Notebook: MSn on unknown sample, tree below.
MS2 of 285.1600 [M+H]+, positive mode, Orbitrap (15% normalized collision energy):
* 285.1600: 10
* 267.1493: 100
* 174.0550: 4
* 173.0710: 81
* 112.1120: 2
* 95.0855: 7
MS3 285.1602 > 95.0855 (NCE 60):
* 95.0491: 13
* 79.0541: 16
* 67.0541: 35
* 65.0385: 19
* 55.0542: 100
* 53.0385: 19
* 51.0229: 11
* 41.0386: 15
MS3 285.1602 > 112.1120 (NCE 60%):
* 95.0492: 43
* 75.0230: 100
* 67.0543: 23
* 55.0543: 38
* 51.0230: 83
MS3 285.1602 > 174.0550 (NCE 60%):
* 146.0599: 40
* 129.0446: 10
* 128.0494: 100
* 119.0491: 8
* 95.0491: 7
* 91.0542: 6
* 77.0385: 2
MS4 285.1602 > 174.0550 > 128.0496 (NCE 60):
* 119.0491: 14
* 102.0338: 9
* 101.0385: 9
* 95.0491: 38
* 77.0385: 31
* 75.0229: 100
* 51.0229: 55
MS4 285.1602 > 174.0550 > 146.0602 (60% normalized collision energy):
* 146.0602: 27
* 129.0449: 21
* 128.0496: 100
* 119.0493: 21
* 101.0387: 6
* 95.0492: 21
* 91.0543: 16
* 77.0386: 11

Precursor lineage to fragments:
C17H21N2O2+ -(C10H10N2O2)-> C7H11+
C17H21N2O2+ -(C10H7NO2)-> C7H14N+
1. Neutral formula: C17H20N2O2
2. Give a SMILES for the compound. O=C(NCC1(O)CCCCC1)c1ccc2ccccc2n1
